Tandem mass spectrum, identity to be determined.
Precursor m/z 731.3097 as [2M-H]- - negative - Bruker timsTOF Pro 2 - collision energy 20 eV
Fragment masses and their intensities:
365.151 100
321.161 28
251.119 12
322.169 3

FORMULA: C21H22N2O4
SMILES: CC(C)(C(=O)O)C(=O)Nc1ccc(CC(=O)N2CCc3ccccc32)cc1
